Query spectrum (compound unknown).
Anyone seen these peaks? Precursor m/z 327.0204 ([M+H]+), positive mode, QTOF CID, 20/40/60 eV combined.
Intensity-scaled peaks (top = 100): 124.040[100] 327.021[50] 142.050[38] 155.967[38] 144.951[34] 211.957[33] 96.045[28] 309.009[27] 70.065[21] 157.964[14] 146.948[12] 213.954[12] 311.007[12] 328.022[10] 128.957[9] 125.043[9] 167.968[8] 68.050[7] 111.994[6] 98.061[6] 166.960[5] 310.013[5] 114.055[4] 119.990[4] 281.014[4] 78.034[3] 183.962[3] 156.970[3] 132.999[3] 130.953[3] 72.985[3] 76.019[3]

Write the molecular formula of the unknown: C13H11ClN2O4S. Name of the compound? 1-[5-(5-chlorothiophen-2-yl)-1,2-oxazole-3-carbonyl]pyrrolidine-3-carboxylic acid. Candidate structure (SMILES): O=C(O)C1CCN(C(=O)c2cc(-c3ccc(Cl)s3)on2)C1.
